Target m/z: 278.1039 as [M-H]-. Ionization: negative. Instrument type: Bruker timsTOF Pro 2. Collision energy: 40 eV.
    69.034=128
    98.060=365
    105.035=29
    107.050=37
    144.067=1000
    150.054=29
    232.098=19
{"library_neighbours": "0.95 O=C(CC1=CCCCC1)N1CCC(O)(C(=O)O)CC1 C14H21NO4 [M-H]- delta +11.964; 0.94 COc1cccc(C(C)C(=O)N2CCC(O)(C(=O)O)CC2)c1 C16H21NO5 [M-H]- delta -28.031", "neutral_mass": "279.1107", "formula": "C14H17NO5", "fragments": "144.067 C6H10NO3-; 107.050 C7H7O-; 98.060 C5H8NO-; 69.034 C4H5O-", "smiles": "O=C(Cc1ccc(O)cc1)N1CCC(O)(C(=O)O)CC1"}
